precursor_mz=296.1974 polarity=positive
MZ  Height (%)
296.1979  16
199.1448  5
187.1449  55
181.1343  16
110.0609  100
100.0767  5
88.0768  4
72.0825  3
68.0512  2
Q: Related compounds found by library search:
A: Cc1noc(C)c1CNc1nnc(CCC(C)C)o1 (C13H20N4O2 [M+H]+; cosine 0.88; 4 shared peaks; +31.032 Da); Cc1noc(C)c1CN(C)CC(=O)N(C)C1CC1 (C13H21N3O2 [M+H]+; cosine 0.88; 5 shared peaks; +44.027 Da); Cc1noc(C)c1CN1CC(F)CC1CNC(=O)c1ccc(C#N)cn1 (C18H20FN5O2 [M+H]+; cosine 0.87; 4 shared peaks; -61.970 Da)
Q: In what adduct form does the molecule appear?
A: [M+H]+
Q: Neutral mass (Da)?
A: 295.1896
Q: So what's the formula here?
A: C15H25N3O3
Q: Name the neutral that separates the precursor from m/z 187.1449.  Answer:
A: C6H7NO
Q: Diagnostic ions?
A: 100.0767 = methylene-morpholinium; 72.0825 = valine immonium
Q: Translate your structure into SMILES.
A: N(Cc1c(C)noc1C)C(C(=O)N1CCOCC1)C(C)C
Q: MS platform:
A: Bruker timsTOF Pro 2
Q: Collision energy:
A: 20 eV
Q: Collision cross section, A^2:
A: 169.0
